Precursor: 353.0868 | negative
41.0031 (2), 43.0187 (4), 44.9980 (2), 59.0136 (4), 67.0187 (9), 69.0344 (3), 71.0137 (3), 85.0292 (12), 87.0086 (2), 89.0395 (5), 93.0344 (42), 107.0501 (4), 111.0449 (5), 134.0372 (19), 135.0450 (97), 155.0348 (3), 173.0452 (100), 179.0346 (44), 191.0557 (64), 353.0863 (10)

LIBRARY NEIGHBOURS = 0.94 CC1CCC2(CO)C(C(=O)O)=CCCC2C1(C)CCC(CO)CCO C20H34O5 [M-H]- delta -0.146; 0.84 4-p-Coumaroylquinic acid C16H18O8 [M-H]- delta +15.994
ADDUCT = [M-H]-
CANDIDATE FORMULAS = C15H13F3N4O3 (+0.3 ppm), C17H19FO5S (+1.0 ppm), C16H17F2N2O3P (-1.2 ppm), C16H18O9 (-2.8 ppm); 59 CHNOPSFCl formulas within 5 ppm
FORMULA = C16H18O9
FRAGMENTS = 191.0557 C7H11O6-; 173.0452 C7H9O5-; 135.0450 C8H7O2-
CLASS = Alcohols and polyols
NP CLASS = Shikimates and Phenylpropanoids / Phenylpropanoids (C6-C3) / Cinnamic acids and derivatives
NAME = Cryptochlorogenic acid
SMILES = O=C(C=Cc1ccc(O)c(O)c1)OC1C(O)CC(O)(C(=O)O)CC1O
REPORTED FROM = Prunus domestica, Morus alba, among others
INSTRUMENT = Orbitrap ID-X, MSn scans merged into one pseudo-MS2
COLLISION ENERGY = stepped or merged NCE 20/30/40/60
